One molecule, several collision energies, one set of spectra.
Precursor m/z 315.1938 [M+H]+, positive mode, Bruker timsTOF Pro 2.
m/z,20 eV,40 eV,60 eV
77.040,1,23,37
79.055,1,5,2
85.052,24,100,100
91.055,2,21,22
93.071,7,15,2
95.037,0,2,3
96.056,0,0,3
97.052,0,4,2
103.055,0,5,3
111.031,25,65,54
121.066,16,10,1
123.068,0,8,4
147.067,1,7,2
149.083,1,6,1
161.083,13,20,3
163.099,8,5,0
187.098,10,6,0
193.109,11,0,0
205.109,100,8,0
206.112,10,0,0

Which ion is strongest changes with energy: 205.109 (C10H13N4O+) at the low end, 85.052 (C2H5N4+) at the high end.
Q: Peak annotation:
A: 205.109 C10H13N4O+, 193.109 C9H13N4O+, 161.083 C8H9N4+, 121.066 C8H9O+, 111.031 C3H3N4O+, 93.071 C7H9+, 91.055 C7H7+, 85.052 C2H5N4+
Q: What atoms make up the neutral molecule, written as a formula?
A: C16H22N6O
Q: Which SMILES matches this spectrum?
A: C#CCCC1(CCC(=O)Nc2ncn(C3CCCCC3)n2)N=N1
